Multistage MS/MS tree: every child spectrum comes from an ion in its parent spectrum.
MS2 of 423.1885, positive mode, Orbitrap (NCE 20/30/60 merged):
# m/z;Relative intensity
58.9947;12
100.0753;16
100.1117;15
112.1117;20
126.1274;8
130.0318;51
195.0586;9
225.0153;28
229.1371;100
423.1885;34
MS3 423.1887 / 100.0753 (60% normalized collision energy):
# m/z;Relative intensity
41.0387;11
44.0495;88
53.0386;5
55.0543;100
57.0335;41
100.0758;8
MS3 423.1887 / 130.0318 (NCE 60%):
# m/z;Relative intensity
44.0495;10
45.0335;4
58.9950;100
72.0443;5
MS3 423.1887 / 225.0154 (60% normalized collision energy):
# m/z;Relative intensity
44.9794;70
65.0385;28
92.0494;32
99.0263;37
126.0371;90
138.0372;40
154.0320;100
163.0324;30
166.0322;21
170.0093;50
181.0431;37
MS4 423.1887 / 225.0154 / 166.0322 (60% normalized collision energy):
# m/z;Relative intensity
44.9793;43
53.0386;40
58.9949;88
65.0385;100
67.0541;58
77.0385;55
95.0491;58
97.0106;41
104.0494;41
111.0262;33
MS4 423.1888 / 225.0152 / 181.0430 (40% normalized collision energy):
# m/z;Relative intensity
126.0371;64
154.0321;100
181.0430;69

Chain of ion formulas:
C20H31N4O2S2+, minus C15H21N3OS2 gives C5H10NO+
C20H31N4O2S2+, minus C15H23N3OS gives C5H8NOS+
C20H31N4O2S2+, minus C11H22N2O gives C9H9N2OS2+, minus CHNS gives C8H8NOS+
C20H31N4O2S2+, minus C11H22N2O gives C9H9N2OS2+, minus CS gives C8H9N2OS+
1. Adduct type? [M+H]+
2. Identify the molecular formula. C20H30N4O2S2
3. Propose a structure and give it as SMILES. c1(CSC(C)C(=O)NCCN2CCCC(C)C2)nc2sc(C)c(C)c2c(=O)[nH]1
